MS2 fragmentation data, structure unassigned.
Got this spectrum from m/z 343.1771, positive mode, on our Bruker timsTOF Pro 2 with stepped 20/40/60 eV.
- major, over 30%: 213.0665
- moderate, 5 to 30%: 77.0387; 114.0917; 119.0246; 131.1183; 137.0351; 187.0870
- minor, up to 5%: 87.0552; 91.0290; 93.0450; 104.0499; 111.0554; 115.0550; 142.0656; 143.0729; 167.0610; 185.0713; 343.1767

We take [M+H]+, so the intact neutral weighs 343.1771 - 1.0073 = 342.1698 Da.
Accurate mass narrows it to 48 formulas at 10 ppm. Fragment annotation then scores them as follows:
C11H22N10OS -0.2 ppm, 94%
C9H24FN8O3P +1.5 ppm, 86%
C18H22N4O3 +1.8 ppm, 100%
C13H23ClN8O +4.4 ppm, 90%
C11H19FN10O2 +6.4 ppm, 98%
Highest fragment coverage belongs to C18H22N4O3, which deviates by +1.8 ppm and has RDBE 10.
Fragment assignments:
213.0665 C12H9N2O2+, loss of C6H14N2O
187.0870 C11H11N2O+, loss of C7H12N2O2
137.0351 C6H5N2O2+, loss of C12H18N2O
131.1183 C6H15N2O+, loss of C12H8N2O2
114.0917 C6H12NO+, loss of C12H11N3O2
Here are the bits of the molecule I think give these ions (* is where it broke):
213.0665 *C(=O)Nc1ccnc(Oc2ccccc2)c1
187.0870 *Nc1ccnc(Oc2ccccc2)c1
137.0351 *Oc1cc(NC(*)=O)ccn1
131.1183 *NCCNC(=O)C(C)C
ID: c1cccc(Oc2cc(NC(=O)NCCNC(=O)C(C)C)ccn2)c1  FORMULA: C18H22N4O3
